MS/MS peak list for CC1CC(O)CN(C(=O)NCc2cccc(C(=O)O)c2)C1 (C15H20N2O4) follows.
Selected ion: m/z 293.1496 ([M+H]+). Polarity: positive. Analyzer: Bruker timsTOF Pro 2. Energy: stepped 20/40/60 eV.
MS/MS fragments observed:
98.097 : 1000 = C6H12N+
116.107 : 355 = C6H14NO+
142.087 : 294 = C7H12NO2+
135.044 : 256 = C8H7O2+
293.150 : 199 = C15H21N2O4+
81.071 : 116 = C6H9+
275.140 : 89 = C15H19N2O3+
134.060 : 83 = C8H8NO+
77.039 : 72 = C6H5+
79.055 : 72 = C6H7+
152.071 : 68 = C8H10NO2+
160.040 : 46 = C9H6NO2+
89.039 : 39 = C7H5+
257.129 : 38 = C15H17N2O2+
107.050 : 30 = C7H7O+
96.082 : 20 = C6H10N+
CCS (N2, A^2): 164.1
